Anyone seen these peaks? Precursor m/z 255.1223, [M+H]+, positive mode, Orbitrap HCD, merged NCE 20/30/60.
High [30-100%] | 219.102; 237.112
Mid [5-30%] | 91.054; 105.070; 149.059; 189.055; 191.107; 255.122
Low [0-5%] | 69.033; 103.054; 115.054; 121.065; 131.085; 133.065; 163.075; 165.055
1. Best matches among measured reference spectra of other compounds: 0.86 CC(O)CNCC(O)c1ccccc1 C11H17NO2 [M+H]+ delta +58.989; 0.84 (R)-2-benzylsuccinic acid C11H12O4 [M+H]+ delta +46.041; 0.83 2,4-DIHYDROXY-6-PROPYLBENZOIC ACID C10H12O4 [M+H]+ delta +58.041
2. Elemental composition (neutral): C13H18O5
3. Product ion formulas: 237.112 C13H17O4+, 219.102 C13H15O3+, 191.107 C12H15O2+, 189.055 C11H9O3+, 91.054 C7H7+
4. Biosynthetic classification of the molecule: Polyketides > Phloroglucinols > Acyl phloroglucinols
5. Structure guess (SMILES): CCCC(=O)c1c(OC)cc(O)c(CCO)c1O
6. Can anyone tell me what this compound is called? Phomalone
